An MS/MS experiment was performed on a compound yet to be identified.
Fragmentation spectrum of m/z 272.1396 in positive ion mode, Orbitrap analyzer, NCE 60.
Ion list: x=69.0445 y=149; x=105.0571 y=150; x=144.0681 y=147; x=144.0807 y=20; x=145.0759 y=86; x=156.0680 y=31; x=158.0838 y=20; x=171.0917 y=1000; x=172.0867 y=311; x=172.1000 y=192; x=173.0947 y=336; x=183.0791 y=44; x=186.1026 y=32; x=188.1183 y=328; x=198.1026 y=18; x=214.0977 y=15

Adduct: [M+H]+
Formula: C15H17N3O2
Smiles: c1cc(C(C)NC(=O)C2(O)CC2)ccc1-n1ccnc1
